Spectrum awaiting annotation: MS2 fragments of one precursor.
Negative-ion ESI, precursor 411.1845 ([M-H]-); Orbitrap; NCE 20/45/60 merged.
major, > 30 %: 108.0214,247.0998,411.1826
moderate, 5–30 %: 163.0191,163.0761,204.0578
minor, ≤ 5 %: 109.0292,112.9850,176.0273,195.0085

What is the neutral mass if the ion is [M-H]-? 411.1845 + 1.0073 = 412.1918 Da.
54 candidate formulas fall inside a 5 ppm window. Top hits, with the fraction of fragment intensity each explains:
C24H29ClN2O2 0.0 ppm, 98%
C23H29N2O3P +0.5 ppm, 98%
C22H25FN4O3 +1.7 ppm, 98%
Although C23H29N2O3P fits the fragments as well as C24H29ClN2O2 does, the formula is C24H29ClN2O2 (0.0 ppm, RDBE 11).
Annotated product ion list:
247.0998 C14H16ClN2-, loss of C10H12O2
204.0578 C12H11ClN-, loss of C12H17NO2
163.0761 C10H11O2-, loss of C14H17ClN2
Substructure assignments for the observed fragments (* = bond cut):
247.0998 *CCNC(C)(C)Cc1c[nH]c2ccc(Cl)cc12
204.0578 *C(C)(C)Cc1c[nH]c2ccc(Cl)cc12
163.0761 *Oc1ccccc1OCC1CC1
What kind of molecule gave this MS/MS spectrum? Organoheterocyclic compounds > Indoles and derivatives > Indoles
The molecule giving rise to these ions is CC(C)(Cc1c[nH]c2ccc(Cl)cc12)NCCOc1ccccc1OCC1CC1 (C24H29ClN2O2).
